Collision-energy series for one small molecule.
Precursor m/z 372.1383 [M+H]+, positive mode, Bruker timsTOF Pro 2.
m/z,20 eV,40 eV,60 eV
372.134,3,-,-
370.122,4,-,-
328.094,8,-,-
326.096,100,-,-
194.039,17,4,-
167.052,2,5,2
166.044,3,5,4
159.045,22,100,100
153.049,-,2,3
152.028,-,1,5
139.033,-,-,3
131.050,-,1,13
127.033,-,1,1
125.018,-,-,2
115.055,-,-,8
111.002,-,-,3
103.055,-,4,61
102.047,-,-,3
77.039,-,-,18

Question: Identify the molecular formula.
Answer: C19H21N3O3S
Question: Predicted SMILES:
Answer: CCOCc1c(C(=O)N2CCN(c3nccs3)CC2)oc2ccccc12
